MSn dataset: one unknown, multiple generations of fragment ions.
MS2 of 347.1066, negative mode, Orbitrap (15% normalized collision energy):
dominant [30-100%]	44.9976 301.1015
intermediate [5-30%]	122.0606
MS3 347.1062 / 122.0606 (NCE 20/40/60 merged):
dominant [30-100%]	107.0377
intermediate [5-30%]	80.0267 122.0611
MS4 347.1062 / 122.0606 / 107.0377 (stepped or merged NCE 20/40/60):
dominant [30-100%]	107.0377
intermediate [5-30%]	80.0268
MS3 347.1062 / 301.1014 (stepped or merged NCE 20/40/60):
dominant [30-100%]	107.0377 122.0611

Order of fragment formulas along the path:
C17H19N2O4S-, minus C10H11NO3S gives C7H8NO-, minus CH3 gives C6H5NO-
C17H19N2O4S-, minus CH2O2 gives C16H17N2O2S-
Q: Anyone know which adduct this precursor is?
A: [M+HCOO]-
Q: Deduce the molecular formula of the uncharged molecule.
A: C16H18N2O2S
Q: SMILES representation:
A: COc1cccc(NC(=O)NCC2(c3cccs3)CC2)c1
